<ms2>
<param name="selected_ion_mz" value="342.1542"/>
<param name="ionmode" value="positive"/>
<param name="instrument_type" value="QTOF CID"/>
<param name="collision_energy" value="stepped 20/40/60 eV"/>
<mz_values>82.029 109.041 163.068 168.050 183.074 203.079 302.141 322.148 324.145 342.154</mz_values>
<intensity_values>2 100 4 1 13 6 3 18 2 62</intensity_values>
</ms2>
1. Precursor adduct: [M+H]+
2. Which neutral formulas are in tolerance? C16H23NO7 (-1.5 ppm), C15H18F3N5O (+1.7 ppm), C12H19N7O5 (+6.3 ppm); 43 CHNOPSFCl formulas within 10 ppm
3. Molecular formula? C15H18F3N5O
4. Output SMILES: c12nc(C(F)(F)F)cn1CC(CN(C)C(=O)c1cnn(C)c1)CC2
5. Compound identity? N,1-dimethyl-N-{[2-(trifluoromethyl)-5H,6H,7H,8H-imidazo[1,2-a]pyridin-6-yl]methyl}-1H-pyrazole-4-carboxamide
